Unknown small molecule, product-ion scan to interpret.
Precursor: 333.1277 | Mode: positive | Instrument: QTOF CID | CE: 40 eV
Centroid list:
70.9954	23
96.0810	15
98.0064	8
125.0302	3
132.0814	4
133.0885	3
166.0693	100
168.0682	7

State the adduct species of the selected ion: [M+H]+
What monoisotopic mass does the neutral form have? 332.1195
Which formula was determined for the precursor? C17H21N2O3S+
Annotate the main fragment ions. 166.0693 C9H12NS+, 98.0064 C4H4NS+
Looking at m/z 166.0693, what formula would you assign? C9H12NS+
Which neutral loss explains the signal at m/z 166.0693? C8H9NO3
What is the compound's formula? C17H20N2O3S
Degrees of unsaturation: 9
Groups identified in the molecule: amide, benzene ring, thiazole
Annotation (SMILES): c1(OCc2csc(C3CCCC3)n2)ccc(OCC(N)=O)cc1
